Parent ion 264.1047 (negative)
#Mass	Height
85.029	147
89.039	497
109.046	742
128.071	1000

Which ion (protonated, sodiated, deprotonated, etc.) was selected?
[M-H]-
Formula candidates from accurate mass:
C14H16FNO3 (+2.1 ppm), C12H18F3NS (+2.9 ppm), C9H17ClFN5O (+5.3 ppm), C12H13F2N5 (-7.3 ppm), C7H19N7S2 (-8.9 ppm); 17 CHNOPSFCl formulas within 10 ppm
Assigned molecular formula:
C14H16FNO3
Precursor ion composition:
C14H15FNO3-
What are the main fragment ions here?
128.071 C6H10NO2-; 109.046 C7H6F-; 89.039 C7H5-; 85.029 C4H5O2-
Library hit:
1-[2-(3-fluorophenyl)acetyl]-3-methylpyrrolidine-3-carboxylic acid
Proposed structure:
C(=O)(O)C1(C)CCN(C(=O)Cc2cccc(F)c2)C1
MS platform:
Bruker timsTOF Pro 2
Energy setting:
60 eV
CCS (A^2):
175.6
